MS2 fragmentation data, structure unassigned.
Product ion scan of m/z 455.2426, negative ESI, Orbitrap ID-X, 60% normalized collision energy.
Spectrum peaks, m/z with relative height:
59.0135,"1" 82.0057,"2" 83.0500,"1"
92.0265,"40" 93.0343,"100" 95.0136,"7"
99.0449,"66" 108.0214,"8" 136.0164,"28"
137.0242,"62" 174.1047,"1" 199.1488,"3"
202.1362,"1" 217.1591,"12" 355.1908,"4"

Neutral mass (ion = [M-H]-): 455.2426 + 1.0073 = 456.2499 Da.
Accurate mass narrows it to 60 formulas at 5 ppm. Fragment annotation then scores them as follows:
C20H33FN6O5 +0.5 ppm, 100%
C21H37N4O5P -0.6 ppm, 100%
C25H38F2O3S -2.4 ppm, 100%
C27H36O6 -2.9 ppm, 100%
C23H32N6O4 +3.0 ppm, 100%
Tie-break: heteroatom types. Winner C27H36O6 (-2.9 ppm, RDBE 10); runner-up C23H32N6O4 needs more element kinds.
So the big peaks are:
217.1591 C15H21O-, loss of C12H14O5
137.0242 C7H5O3-, loss of C20H30O3
136.0164 C7H4O3-, loss of C20H31O3
108.0214 C6H4O2-, loss of C21H31O4
99.0449 C5H7O2-, loss of C22H28O4
93.0343 C6H5O-, loss of C21H30O5
92.0265 C6H4O-, loss of C21H31O5
Portions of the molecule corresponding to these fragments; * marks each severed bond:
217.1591 *C1CC(C)=CC(*)C2(C)CCC(O)(C(C)C)C12
137.0242 *OC(=O)c1ccc(O)cc1
136.0164 *OC(=O)c1ccc(O)cc1
99.0449 *OC(=O)C(C)=CC
Biosynthetic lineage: Terpenoids; Sesquiterpenoids; Daucane sesquiterpenoids
Commonly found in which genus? Ferula
The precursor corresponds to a C27H36O6 species with structure CC=C(C)C(=O)OC1C=C(C)CC(OC(=O)c2ccc(O)cc2)C2C1(C)CCC2(O)C(C)C.
